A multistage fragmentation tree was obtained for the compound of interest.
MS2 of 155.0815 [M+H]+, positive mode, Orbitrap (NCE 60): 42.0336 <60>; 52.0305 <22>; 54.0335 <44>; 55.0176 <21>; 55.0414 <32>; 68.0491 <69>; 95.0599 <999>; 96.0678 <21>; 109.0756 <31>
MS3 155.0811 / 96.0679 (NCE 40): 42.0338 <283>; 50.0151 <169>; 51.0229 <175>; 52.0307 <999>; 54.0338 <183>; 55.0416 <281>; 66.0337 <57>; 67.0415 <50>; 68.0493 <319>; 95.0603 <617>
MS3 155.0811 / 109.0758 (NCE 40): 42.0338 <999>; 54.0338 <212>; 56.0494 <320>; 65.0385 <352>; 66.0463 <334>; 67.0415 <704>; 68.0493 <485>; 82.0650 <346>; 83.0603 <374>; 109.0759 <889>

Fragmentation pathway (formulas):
C7H11N2O2+, minus C2H3O2 gives C5H8N2+
C7H11N2O2+, minus CH2O2 gives C6H9N2+
Provide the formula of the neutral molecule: C7H10N2O2
Q: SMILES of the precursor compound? Cn1nccc1CCC(=O)O
Identify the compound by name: 3-(1-methyl-1H-pyrazol-5-yl)propanoic acid
